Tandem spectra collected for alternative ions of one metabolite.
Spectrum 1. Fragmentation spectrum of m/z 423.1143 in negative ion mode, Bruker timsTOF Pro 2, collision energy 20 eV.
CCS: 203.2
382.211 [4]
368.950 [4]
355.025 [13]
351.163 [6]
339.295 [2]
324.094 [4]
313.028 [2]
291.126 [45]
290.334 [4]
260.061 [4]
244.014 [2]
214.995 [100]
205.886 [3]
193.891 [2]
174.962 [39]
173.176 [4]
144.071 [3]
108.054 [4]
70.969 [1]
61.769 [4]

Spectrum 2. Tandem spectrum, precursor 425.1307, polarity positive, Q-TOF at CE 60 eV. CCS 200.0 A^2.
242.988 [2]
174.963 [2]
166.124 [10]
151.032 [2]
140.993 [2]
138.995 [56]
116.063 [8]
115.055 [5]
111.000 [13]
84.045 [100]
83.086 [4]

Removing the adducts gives 424.1216 from 423.1143 as [M-H]-; 424.1234 from 425.1307 as [M+H]+.
1. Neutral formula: C20H25ClN2O4S
2. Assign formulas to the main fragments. from the [M-H]- precursor, 324.094 C18H16N2O2S-, 214.995 C9H8ClO2S-, 174.962 C6H4ClO2S-
3. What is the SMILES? O=C1CC(NC(=O)C2(S(=O)(=O)c3ccc(Cl)cc3)CC2)CN1C1CCCCC1
